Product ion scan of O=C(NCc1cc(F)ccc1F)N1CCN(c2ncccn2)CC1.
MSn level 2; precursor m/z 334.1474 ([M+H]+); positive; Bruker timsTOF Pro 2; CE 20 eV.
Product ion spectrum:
strong (>30%)	165.114, 191.093
medium (5-30%)	122.072
weak (<5%)	149.083, 334.149
